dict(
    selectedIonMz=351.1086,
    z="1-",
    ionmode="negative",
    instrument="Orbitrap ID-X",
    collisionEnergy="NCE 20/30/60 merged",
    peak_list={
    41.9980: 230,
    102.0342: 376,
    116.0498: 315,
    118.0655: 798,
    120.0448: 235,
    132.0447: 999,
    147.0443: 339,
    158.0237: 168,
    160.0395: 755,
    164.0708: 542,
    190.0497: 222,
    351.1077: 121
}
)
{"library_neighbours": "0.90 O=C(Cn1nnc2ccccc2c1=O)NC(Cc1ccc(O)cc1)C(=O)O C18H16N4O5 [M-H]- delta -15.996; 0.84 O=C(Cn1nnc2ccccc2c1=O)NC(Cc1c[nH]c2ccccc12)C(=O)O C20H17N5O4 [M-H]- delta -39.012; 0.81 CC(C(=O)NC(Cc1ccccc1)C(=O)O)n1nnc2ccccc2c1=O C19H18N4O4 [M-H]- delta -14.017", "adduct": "[M-H]-", "formula": "C18H16N4O4", "diagnostic_ions": "41.9980 = cyanate", "groups": "carboxylic acid; amide; benzene ring", "smiles": "O=C(Cn1nnc2ccccc2c1=O)NC(Cc1ccccc1)C(=O)O"}
